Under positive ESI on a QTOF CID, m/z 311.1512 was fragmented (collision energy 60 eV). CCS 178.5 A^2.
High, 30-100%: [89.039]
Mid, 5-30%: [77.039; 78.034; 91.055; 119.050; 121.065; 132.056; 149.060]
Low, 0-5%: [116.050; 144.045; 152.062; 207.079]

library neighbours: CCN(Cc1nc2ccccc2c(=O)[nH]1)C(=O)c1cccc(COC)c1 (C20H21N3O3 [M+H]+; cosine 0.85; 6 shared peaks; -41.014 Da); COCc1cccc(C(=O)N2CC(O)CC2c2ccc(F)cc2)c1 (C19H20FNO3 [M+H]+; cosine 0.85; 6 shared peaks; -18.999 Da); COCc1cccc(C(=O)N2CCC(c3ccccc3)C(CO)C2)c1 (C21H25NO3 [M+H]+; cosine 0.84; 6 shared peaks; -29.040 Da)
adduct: [M+H]+
candidate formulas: C17H18N4O2 (+3.1 ppm), C14H22ClF3N2 (+5.0 ppm), C9H23ClN8S (-5.1 ppm); 32 CHNOPSFCl formulas within 10 ppm
formula: C17H18N4O2
name: 3-(methoxymethyl)-N-methyl-N-({[1,2,4]triazolo[4,3-a]pyridin-3-yl}methyl)benzamide
smiles: COCc1cccc(C(=O)N(C)Cc2nnc3ccccn23)c1
